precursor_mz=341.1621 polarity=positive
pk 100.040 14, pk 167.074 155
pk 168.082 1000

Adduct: [M+H]+
Neutral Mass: 340.1535
Formula: C18H20N4O3
Smiles: c1ccc(C(NC(=O)CNC(=O)CNC(C)=O)c2ccccn2)cc1
Instrument: Bruker timsTOF Pro 2
Collision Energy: 40 eV
